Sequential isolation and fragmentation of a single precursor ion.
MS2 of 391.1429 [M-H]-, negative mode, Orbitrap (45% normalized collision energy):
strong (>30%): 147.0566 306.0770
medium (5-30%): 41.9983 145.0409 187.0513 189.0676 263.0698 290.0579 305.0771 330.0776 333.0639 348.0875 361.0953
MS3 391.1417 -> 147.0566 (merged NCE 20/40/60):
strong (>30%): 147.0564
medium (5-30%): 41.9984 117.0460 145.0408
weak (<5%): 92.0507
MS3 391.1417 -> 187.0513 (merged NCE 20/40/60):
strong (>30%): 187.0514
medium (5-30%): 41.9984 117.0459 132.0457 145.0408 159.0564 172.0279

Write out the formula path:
C21H19N4O4- -(C11H12N2O2)-> C10H7N2O2-
{"formula": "C21H20N4O4", "name": "N-(2-METHYL-3-{3-[2-OXO-3-(PROPAN-2-YL)-2,3-DIHYDRO-1,3-BENZOXAZOL-6-YL]-1,2,4-OXADIAZOL-5-YL}PHENYL)ACETAMIDE", "smiles": "CC(=O)Nc1cccc(-c2nc(-c3ccc4c(c3)oc(=O)n4C(C)C)no2)c1C"}
